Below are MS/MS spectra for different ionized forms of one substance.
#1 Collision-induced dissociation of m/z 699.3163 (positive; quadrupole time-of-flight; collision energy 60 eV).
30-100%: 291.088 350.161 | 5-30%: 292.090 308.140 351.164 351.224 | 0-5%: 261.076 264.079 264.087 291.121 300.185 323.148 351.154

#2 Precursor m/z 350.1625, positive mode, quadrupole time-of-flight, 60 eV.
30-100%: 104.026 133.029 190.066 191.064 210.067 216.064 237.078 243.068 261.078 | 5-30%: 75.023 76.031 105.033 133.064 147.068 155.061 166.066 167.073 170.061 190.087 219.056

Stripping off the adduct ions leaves 349.1545 from 699.3163 as [2M+H]+; 349.1552 from 350.1625 as [M+H]+.
Deduce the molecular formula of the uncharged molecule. C19H19N5O2. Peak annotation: from the [2M+H]+ precursor, 350.161 C19H20N5O2+; 291.088 C16H11N4O2+; 261.076 C15H9N4O+. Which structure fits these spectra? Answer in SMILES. c1cc(NC(=O)c2cccc(C(=O)N(C)CC)c2)cc(-n2cnnc2)c1. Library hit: N1-ethyl-N1-methyl-N3-[3-(4H-1,2,4-triazol-4-yl)phenyl]benzene-1,3-dicarboxamide.
